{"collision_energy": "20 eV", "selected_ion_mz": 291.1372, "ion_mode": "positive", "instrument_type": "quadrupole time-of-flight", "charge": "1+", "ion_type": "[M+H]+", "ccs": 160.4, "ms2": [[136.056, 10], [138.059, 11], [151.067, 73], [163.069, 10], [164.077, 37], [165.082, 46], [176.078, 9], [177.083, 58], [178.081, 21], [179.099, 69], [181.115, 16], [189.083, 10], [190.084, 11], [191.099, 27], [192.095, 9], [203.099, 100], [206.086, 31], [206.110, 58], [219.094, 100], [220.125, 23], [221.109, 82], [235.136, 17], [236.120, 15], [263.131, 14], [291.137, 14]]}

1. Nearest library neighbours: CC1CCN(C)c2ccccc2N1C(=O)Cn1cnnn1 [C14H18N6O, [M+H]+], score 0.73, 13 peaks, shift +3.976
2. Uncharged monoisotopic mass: 290.1291
3. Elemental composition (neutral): C13H15FN6O
4. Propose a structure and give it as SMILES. c1cc(F)cc2c1N(C(=O)Cn1cnnn1)CCCN2C
